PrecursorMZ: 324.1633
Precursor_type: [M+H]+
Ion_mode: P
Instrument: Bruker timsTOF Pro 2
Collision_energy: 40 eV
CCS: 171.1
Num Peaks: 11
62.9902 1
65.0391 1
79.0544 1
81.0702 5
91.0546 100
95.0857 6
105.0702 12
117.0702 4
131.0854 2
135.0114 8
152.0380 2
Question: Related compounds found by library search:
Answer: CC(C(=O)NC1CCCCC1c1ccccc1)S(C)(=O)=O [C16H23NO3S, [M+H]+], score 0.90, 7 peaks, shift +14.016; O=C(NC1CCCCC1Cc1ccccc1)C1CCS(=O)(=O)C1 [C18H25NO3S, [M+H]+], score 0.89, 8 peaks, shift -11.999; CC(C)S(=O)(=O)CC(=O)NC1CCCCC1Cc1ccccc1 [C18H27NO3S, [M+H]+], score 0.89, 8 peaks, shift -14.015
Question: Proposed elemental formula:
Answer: C17H25NO3S
Question: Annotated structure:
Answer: CC(C(=O)NC1CCCCC1Cc1ccccc1)S(C)(=O)=O
